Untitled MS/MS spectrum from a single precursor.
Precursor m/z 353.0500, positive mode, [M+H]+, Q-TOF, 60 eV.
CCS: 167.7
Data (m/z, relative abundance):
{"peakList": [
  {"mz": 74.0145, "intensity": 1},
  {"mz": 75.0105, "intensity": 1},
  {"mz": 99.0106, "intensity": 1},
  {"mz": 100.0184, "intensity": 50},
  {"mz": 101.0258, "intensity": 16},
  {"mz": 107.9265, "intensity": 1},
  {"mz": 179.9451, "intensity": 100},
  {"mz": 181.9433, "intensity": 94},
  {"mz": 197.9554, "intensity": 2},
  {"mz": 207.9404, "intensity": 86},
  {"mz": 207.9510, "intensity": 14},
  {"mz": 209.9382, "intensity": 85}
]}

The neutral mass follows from [M+H]+ as 353.0500 - 1.0073 = 352.0427 Da.
Allowing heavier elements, C15H17BrN2O3 fits at +1.3 ppm (RDBE 8).
Annotated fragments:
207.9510 C9H5BrO+, loss of C6H13N2O2
207.9404 C8H3BrNO+, loss of C7H15NO2
179.9451 C7H3BrN+, loss of C8H15NO3
101.0258 C7H3N+, loss of C8H15BrNO3
100.0184 C7H2N+, loss of C8H16BrNO3
ID: c1ccc(C(=O)N2CCOCC2CCOC)c(Br)c1C#N  FORMULA: C15H17BrN2O3
